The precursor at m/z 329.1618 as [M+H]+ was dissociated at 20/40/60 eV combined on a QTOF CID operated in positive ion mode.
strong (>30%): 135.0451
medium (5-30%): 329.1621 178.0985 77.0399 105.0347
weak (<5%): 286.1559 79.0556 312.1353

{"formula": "C17H20N4O3", "smiles": "NC(=O)c1cnn2c1CCC(CNCc1cccc3c1OCO3)C2"}
